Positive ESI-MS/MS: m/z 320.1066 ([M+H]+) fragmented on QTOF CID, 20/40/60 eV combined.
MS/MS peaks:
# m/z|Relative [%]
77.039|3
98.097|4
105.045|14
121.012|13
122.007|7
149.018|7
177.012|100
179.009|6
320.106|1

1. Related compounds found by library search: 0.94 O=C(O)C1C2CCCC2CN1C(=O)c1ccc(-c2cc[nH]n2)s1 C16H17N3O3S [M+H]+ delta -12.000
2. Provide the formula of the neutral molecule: C15H17N3O3S
3. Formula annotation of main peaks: 177.012 C8H5N2OS+; 149.018 C7H5N2S+; 122.007 C6H4NS+; 98.097 C6H12N+; 77.039 C6H5+
4. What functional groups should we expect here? carboxylic acid; amide; piperidine; thiophene; pyrazole
5. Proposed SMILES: c1c[nH]nc1-c1ccc(C(=O)N2CCC(C)CC2C(=O)O)s1
6. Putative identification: 4-methyl-1-[5-(1H-pyrazol-3-yl)thiophene-2-carbonyl]piperidine-2-carboxylic acid
